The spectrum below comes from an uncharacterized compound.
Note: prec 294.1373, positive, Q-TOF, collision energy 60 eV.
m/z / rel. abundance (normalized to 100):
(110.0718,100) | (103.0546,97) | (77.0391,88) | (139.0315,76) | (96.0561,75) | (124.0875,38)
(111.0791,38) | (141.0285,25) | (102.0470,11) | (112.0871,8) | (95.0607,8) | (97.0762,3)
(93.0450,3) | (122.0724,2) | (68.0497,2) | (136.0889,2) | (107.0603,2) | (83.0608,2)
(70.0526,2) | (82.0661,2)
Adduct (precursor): [M+H]+
Precursor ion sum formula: C15H21ClN3O+
Fragment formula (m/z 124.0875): C6H10N3+
Can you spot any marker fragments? 77.0391 = phenyl
Which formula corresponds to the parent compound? C15H20ClN3O
Structure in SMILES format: Cc1ccc(CNc2c(C)c(C)nn2CCO)cc1Cl
